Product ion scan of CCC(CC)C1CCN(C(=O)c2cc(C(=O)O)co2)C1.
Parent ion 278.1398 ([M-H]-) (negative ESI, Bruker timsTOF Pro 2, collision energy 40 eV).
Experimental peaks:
65.0027	10 <C4HO->
94.0300	3 <C5H4NO->
108.0449	17 <C6H6NO->
192.1386	9 <C12H18NO->
206.1540	24 <C13H20NO->
234.1493	100 <C14H20NO2->
CCS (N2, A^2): 182.4
